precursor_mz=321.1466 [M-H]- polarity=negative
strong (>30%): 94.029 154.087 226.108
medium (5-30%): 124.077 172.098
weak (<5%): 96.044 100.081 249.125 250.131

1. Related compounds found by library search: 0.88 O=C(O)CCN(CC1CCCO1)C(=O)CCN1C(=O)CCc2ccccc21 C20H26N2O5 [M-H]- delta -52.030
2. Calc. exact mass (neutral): 322.1529
3. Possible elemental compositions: C13H23FN2O6 (-0.4 ppm), C16H22N2O5 (+3.1 ppm), C16H31ClS2 (-5.3 ppm); 38 CHNOPSFCl formulas within 10 ppm
4. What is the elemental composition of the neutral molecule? C16H22N2O5
5. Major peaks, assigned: 226.108 C11H16NO4-, 172.098 C8H14NO3-, 154.087 C8H12NO2-, 124.077 C7H10NO-, 94.029 C5H4NO-
6. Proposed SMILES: O=C(O)CCN(C(=O)CCn1ccccc1=O)C1CCOCC1
7. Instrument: Bruker timsTOF Pro 2
8. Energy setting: 20/40/60 eV combined
9. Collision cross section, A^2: 187.9
